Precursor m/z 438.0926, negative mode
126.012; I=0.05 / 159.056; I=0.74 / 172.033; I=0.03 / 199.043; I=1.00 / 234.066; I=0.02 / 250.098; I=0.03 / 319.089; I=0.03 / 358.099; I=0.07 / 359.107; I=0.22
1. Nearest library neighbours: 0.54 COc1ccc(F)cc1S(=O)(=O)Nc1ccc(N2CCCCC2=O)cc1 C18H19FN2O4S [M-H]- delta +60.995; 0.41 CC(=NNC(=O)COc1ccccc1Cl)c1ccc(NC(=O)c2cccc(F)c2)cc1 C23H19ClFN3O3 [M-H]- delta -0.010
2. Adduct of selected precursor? [M-H]-
3. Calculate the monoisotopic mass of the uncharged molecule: 439.1002
4. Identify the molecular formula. C22H18FN3O4S
5. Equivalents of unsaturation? 15
6. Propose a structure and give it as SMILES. c1(S(=O)(=O)Nc2ccc(-n3c(C)nc4ccccc4c3=O)cc2)ccc(OC)c(F)c1
7. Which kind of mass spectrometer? Orbitrap ID-X
8. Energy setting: NCE 60
